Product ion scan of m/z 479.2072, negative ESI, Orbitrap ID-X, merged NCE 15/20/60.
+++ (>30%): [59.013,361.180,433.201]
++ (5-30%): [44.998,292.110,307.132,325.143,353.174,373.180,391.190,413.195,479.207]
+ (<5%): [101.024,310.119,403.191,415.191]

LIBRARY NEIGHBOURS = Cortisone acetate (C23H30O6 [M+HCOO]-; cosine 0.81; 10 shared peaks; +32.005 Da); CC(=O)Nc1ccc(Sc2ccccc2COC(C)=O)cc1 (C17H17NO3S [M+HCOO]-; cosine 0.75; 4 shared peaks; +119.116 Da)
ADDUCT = [M+HCOO]-
NEUTRAL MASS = 434.2105
CANDIDATE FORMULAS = C16H34F3N4O2PS (-0.5 ppm), C20H33ClF2N4S (+1.7 ppm), C28H31FOS (+2.4 ppm), C14H29F3N6O6 (-2.5 ppm), C24H31FO6 (-3.4 ppm); 73 CHNOPSFCl formulas within 5 ppm
FORMULA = C24H31FO6
SMILES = CC(=O)OCC(=O)C1(O)C(C)CC2C3CCC4=CC(=O)C=CC4(C)C3(F)C(O)CC21C
NAME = Dexamethasone acetate
